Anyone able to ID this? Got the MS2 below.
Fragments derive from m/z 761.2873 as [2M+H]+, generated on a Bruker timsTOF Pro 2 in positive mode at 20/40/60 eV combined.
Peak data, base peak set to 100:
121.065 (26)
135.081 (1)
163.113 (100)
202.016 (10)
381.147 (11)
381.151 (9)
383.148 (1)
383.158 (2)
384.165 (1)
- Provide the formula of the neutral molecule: C18H24N2O5S
- Which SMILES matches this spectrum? CCCOc1ccc(CNC(=O)c2cc(S(=O)(=O)NC)oc2C)c(C)c1
